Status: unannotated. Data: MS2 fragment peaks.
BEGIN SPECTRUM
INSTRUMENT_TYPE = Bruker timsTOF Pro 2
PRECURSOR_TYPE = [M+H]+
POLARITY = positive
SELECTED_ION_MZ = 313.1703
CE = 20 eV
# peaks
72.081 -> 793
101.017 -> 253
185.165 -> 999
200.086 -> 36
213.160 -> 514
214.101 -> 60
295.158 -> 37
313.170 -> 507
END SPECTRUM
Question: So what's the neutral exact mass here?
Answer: 312.1620
Question: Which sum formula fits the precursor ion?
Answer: C14H25N4O2S+
Question: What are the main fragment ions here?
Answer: 213.160 C11H21N2O2+; 185.165 C10H21N2O+; 72.081 C4H10N+
Question: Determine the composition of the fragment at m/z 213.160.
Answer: C11H21N2O2+
Question: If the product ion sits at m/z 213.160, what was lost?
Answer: C3H4N2S
Question: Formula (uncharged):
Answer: C14H24N4O2S
Question: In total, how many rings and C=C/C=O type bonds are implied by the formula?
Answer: 5
Question: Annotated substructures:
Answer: amide, tertiary amine, thiazole
Question: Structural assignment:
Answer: CC(C)CC(NC(=O)C(C)N(C)C)C(=O)Nc1nccs1
